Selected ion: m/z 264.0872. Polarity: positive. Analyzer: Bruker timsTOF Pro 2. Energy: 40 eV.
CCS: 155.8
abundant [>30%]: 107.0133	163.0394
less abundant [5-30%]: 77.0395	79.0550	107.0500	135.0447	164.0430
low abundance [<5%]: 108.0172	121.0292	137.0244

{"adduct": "[M+H]+", "neutral_mass": "263.0794", "candidate_formulas": "C13H13NO5 (+2.1 ppm), C11H18FNOS2 (-5.6 ppm), C7H15F2NO7 (-6.6 ppm), C12H14N3O2P (-9.3 ppm); 19 CHNOPSFCl formulas within 10 ppm", "formula": "C13H13NO5", "groups": "carboxylic acid; amide; benzene ring", "smiles": "C1CC1(NC(=O)c1cccc2c1OCCO2)C(=O)O", "name": "1-(2,3-dihydro-1,4-benzodioxine-5-amido)cyclopropane-1-carboxylic acid"}
